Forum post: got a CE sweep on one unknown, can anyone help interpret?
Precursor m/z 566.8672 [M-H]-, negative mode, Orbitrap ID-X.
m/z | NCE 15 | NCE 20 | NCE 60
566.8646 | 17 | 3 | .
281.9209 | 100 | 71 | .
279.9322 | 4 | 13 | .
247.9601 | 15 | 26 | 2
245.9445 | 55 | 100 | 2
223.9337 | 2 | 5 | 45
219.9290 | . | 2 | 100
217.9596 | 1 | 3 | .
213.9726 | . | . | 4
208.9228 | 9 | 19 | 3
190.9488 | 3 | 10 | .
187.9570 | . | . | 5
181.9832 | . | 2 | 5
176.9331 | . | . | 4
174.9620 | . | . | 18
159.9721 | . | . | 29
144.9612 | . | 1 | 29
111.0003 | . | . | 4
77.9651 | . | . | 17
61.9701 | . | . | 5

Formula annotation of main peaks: 281.9209 C8H6Cl2NO2S2-; 279.9322 C8H7ClNO2S3-; 247.9601 C8H7ClNO2S2-; 245.9445 C8H5ClNO2S2-; 174.9620 C6H4ClO2S-; 144.9612 C6H3Cl2-; 77.9651 NO2S-. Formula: C16H16Cl4N2O4S4. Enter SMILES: O=S(=O)(NCCSSCCNS(=O)(=O)c1cc(Cl)ccc1Cl)c1cc(Cl)ccc1Cl. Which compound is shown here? KC7f2.
